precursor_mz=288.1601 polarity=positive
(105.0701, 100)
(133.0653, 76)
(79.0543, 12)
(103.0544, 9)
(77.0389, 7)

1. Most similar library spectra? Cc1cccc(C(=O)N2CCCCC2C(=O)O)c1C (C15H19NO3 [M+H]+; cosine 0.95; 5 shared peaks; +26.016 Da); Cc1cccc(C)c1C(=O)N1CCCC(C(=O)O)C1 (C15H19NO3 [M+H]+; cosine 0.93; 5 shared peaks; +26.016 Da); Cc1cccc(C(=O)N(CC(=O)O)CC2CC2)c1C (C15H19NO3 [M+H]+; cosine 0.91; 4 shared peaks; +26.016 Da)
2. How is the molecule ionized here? [M+H]+
3. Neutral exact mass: 287.1521
4. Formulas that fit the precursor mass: C17H21NO3 (+2.4 ppm), C15H23F2NS (+3.1 ppm), C15H18FN5 (-6.3 ppm); 16 CHNOPSFCl formulas within 10 ppm
5. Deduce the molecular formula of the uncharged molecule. C17H21NO3
6. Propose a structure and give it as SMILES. Cc1cc(C)cc(C(=O)OCC2CC(=O)N(C3CC3)C2)c1
7. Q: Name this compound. (1-cyclopropyl-5-oxopyrrolidin-3-yl)methyl 3,5-dimethylbenzoate
8. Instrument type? Bruker timsTOF Pro 2
9. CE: 40 eV
10. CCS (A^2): 167.5
